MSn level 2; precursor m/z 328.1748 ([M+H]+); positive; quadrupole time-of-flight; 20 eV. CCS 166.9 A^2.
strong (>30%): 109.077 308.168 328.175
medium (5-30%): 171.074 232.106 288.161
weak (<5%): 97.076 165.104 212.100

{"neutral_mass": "327.1671", "formula": "C15H20F3N5", "precursor_ion": "C15H21F3N5+", "smiles": "C(NCc1cn(C)nc1C)C1CCc2nc(C(F)(F)F)cn2C1"}
